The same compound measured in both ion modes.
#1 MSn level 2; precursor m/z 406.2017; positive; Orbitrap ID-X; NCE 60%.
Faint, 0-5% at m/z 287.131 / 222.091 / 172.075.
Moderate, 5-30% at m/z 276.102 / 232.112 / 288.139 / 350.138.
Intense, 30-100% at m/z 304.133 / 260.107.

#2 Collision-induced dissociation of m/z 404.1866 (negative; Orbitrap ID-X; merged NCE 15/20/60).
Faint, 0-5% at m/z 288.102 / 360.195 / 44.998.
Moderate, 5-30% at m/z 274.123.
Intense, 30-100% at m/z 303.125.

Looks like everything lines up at 405.1944 from 406.2017 as [M+H]+, 405.1939 from 404.1866 as [M-H]- neutral.
Best-fit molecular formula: C25H27NO4
Which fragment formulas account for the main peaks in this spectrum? from the [M-H]- precursor, 303.125 C20H17NO2-, 274.123 C19H16NO-
SMILES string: Cc1nc2ccccc2c(-c2ccc3c(c2)CCCO3)c1C(OC(C)(C)C)C(=O)O
